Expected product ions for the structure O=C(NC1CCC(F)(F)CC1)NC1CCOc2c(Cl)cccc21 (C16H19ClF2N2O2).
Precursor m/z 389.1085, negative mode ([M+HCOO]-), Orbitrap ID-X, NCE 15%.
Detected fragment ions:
mass: 44.9977, 182.0372, 343.1025, 389.1082
Intensity: 81, 18, 100, 40
ann: -, C9H9ClNO-, C16H18ClF2N2O2-, -
